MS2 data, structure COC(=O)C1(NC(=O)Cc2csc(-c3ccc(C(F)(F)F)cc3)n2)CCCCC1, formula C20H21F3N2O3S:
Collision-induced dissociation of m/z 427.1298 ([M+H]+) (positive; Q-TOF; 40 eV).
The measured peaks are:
81.0700 9 C6H9+
98.0967 100 C6H12N+
141.0914 5 C8H13O2+
242.0251 37
270.0207 8 C12H7F3NOS+
367.1082 8 C18H18F3N2OS+
CCS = 199.4
